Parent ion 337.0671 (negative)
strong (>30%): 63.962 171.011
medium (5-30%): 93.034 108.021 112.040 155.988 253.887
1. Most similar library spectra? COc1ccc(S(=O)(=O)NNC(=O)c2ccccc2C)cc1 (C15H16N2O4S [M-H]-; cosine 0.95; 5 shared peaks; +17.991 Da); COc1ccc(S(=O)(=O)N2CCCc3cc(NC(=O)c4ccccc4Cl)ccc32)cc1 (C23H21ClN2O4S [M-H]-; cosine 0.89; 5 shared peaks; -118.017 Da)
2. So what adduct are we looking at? [M-H]-
3. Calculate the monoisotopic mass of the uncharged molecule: 338.0759
4. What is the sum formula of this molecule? C15H18N2O3S2
5. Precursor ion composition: C15H17N2O3S2-
6. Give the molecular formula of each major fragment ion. 171.011 C7H7O3S-, 155.988 C6H4O3S-, 63.962 O2S-
7. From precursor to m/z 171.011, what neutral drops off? C8H10N2S
8. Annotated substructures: methoxy, sulfonamide, benzene ring, thiophene
9. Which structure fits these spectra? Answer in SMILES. CCc1ccc(C(C)=NNS(=O)(=O)c2ccc(OC)cc2)s1
10. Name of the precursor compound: N'-[1-(5-ethyl-2-thienyl)ethylidene]-4-methoxybenzenesulfonohydrazide
11. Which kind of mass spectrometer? Orbitrap ID-X
12. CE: NCE 60
